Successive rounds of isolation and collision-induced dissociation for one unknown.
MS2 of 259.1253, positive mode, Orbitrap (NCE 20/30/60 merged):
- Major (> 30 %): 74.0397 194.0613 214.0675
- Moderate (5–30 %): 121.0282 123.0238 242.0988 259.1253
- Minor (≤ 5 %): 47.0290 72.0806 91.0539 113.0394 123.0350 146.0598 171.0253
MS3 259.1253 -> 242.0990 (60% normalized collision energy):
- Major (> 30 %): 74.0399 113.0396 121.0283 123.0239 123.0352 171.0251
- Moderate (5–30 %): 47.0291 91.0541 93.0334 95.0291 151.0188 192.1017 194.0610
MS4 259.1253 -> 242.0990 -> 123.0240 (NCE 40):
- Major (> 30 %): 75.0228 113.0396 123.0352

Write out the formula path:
C12H17F2N2O2+ -(H3N)-> C12H14F2NO2+ -(C5H10FNO)-> C7H4FO+
ADDUCT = [M+H]+
FORMULA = C12H16F2N2O2
SMILES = CCNCCNC(=O)c1ccccc1OC(F)F
